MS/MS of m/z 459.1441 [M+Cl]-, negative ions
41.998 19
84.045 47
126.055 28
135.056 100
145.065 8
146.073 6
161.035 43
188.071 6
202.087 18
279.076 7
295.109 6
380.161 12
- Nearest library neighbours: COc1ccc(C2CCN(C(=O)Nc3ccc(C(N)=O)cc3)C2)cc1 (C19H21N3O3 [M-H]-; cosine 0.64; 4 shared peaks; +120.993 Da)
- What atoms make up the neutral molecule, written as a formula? C22H24N4O5
- Fragment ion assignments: 161.035 C8H5N2O2-; 135.056 C7H7N2O-; 84.045 C4H6NO-
- Peaks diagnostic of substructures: 41.998 = cyanate
- Propose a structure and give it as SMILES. COc1ccc(C2C(C(=O)Nc3cccc(C(=O)NC(N)=O)c3)CCC(=O)N2C)cc1
- Instrument: Orbitrap ID-X
- CE: 60% (normalized)
